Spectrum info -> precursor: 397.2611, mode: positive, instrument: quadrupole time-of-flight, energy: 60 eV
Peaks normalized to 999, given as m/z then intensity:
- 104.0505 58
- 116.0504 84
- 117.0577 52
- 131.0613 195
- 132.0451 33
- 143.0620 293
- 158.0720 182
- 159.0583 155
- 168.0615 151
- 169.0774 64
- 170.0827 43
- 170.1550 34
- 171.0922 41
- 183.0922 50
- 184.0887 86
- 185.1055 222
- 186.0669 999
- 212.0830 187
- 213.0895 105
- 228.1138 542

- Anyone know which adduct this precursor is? [M+H]+
- Calc. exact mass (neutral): 396.2525
- What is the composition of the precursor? C23H33N4O2+
- MS2 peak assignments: 228.1138 C13H14N3O+, 212.0830 C12H10N3O+, 186.0669 C10H8N3O+, 143.0620 C9H7N2+, 131.0613 C8H7N2+
- Annotation, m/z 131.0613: C8H7N2+
- Neutral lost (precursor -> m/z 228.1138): C10H19NO
- Neutral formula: C23H32N4O2
- Number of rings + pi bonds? 10
- What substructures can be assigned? urea; benzene ring; piperidine; pyrazole
- Output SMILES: CC(C)c1c(NC(=O)N2CCCC(C3CCCCO3)C2)cnn1-c1ccccc1
- So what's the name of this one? 3-(oxan-2-yl)-N-[1-phenyl-5-(propan-2-yl)-1H-pyrazol-4-yl]piperidine-1-carboxamide
